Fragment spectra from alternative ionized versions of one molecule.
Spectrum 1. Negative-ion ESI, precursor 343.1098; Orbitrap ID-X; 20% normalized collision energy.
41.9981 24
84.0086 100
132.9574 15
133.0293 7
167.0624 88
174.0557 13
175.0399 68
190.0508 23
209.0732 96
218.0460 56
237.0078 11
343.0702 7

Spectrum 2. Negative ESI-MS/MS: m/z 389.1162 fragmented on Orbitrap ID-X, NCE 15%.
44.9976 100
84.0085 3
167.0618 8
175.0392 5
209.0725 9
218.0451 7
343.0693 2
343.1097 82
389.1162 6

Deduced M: 344.1171 from 343.1098 as [M-H]-; 344.1180 from 389.1162 as [M+HCOO]-.
Q: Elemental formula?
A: C18H17FN2O4
Q: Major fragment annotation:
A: from the [M+HCOO]- precursor, 343.1097 C18H16FN2O4-; 218.0451 C11H8NO4-; 209.0725 C13H9N2O-; 175.0392 C10H7O3-
Q: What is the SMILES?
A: O=C(NCc1ccc(F)cc1)NCC(O)c1ccc(-c2ccco2)o1
